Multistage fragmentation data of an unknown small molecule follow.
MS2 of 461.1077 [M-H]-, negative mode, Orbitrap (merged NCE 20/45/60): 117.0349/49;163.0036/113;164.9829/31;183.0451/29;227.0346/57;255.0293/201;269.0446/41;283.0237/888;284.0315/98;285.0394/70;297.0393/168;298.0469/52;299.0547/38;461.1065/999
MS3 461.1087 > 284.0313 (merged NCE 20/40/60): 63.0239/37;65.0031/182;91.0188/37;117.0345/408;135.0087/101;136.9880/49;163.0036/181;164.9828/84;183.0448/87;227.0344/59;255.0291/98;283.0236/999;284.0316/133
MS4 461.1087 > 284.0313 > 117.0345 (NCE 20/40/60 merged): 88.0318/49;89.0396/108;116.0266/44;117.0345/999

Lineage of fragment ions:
C22H21O11- -(C7H13O5)-> C15H8O6-
Q: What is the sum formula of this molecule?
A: C22H22O11
Q: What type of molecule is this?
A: Flavonoid glycosides
Q: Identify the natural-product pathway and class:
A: Shikimates and Phenylpropanoids / Flavonoids / Flavones
Q: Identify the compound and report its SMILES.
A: COc1c(OC2OC(CO)C(O)C(O)C2O)cc2oc(-c3ccc(O)cc3)cc(=O)c2c1O
Q: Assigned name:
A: Homoplantaginin
Q: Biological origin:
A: Salvia rosmarinus, Scutellaria albida, Salvia officinalis and 9 more
